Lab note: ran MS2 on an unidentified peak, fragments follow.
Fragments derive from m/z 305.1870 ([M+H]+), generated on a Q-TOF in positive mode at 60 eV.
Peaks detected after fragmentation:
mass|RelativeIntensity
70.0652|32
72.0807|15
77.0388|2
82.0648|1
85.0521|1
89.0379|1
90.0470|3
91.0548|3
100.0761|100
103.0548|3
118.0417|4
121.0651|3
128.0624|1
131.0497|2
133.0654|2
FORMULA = C17H24N2O3
SMILES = COc1cccc(C2(CNC(=O)C3COCCN3C)CC2)c1
NAME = N-{[1-(3-methoxyphenyl)cyclopropyl]methyl}-4-methylmorpholine-3-carboxamide
